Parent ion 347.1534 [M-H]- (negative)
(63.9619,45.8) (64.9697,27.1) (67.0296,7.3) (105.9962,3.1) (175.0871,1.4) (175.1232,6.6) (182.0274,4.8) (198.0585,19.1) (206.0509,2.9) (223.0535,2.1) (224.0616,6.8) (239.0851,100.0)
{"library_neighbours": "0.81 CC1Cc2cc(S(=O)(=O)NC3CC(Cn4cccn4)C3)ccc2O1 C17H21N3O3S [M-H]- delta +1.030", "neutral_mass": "348.1620", "candidate_formulas": "C11H27Cl2FN6O (-0.2 ppm), C16H29Cl2F3 (+2.4 ppm), C17H24N4O2S (-3.8 ppm), C15H18F2N8 (-4.5 ppm); 29 CHNOPSFCl formulas within 5 ppm", "formula": "C17H24N4O2S", "smiles": "Cc1ccc(S(=O)(=O)NC2CC(Cn3cccn3)C2)cc1N(C)C", "instrument": "Orbitrap ID-X", "collision_energy": "45% (normalized)"}
